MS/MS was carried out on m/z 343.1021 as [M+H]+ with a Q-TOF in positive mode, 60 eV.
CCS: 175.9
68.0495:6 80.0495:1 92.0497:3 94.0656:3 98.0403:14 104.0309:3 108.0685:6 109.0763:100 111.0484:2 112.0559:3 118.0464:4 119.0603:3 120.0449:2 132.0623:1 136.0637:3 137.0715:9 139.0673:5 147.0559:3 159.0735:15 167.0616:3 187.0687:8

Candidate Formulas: C9H19FN6O3S2 (+1.2 ppm), C14H13F3N4O3 (+2.5 ppm), C12H19FO10 (-4.1 ppm), C13H15FN4O6 (-8.0 ppm); 90 CHNOPSFCl formulas within 10 ppm
Formula: C14H13F3N4O3
Fragments: 167.0616 C8H8FN2O+; 137.0715 C7H9N2O+; 119.0603 C7H7N2+; 112.0559 C6H7FN+; 109.0763 C6H9N2+; 108.0685 C6H8N2+; 98.0403 C5H5FN+; 92.0497 C6H6N+
Rdbe: 9
Smiles: Cc1nn(C(F)F)c(C)c1CC(=O)Nc1ccc(F)cc1[N+](=O)[O-]
